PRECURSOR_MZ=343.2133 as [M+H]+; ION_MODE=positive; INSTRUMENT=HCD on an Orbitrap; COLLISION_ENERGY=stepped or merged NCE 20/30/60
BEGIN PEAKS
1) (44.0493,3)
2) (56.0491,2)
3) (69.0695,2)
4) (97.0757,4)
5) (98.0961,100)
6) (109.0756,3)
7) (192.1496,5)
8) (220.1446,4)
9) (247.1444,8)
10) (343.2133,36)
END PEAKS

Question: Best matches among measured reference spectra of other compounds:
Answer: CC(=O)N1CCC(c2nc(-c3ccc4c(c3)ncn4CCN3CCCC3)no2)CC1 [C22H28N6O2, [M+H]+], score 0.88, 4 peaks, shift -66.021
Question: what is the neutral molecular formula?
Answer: C19H26N4O2
Question: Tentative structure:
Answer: CCc1nccn1CC1CCN(C(=O)Nc2ccccc2OC)CC1
